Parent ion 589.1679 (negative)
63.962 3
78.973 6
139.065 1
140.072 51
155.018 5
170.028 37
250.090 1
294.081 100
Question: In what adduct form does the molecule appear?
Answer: [2M-H]-
Question: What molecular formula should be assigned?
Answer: C14H17NO4S
Question: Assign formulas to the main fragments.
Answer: 294.081 C14H16NO4S-; 170.028 C7H8NO2S-; 155.018 C7H7O2S-; 140.072 C7H10NO2-; 78.973 HNO2S-
Question: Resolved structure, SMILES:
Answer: O=C(O)C1CC1C1CC1NS(=O)(=O)Cc1ccccc1
Question: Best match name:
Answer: (1RS,1'RS&,2RS,2'RS&)-2'-(phenylmethanesulfonamido)-[1,1'-bi(cyclopropane)]-2-carboxylic acid
Question: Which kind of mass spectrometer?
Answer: Bruker timsTOF Pro 2
Question: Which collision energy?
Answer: 20/40/60 eV combined
Question: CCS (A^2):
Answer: 226.4
